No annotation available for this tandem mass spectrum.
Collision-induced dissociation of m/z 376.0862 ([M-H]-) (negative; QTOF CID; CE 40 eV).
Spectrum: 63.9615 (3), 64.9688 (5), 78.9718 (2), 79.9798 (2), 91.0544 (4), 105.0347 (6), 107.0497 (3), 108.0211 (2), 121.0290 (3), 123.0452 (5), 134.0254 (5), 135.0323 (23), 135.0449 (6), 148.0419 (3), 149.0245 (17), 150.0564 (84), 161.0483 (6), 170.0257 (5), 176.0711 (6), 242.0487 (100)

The [M-H]- assignment implies a neutral mass of 376.0862 + 1.0073 = 377.0935 Da.
Mass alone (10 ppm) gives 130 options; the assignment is C18H19NO6S, error +0.4 ppm, RDBE 10.
Main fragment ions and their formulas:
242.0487 C10H12NO4S-, loss of C8H6O2
176.0711 C10H10NO2-, loss of C8H8O4S
161.0483 C9H7NO2-, loss of C9H11O4S
150.0564 C8H8NO2-, loss of C10H10O4S
135.0449 C8H7O2-, loss of C10H11NO4S
123.0452 C7H7O2-, loss of C11H11NO4S
105.0347 C7H5O-, loss of C11H13NO5S
91.0544 C7H7-, loss of C11H11NO6S
64.9688 HO2S-, loss of C18H17NO4
Fragment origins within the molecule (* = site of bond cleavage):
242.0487 *S(=O)(=O)NC1CCOc2c(OC)cccc21
176.0711 *NC1CCOc2c(OC)cccc21
161.0483 *NC1CCOc2c(O*)cccc21
135.0449 *Cc1ccc(C(=O)O)cc1
Record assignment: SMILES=COc1cccc2c1OCCC2NS(=O)(=O)Cc1ccc(C(=O)O)cc1; formula=C18H19NO6S
